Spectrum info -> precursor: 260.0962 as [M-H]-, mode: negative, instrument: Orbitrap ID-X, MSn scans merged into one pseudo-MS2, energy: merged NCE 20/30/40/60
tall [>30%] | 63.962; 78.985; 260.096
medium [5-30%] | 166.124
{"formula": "C11H19NO4S", "precursor_ion": "C11H18NO4S-", "groups": "amide; sulfone", "smiles": "CS(=O)(=O)CC1(C(=O)NC2CCCC2)COC1"}
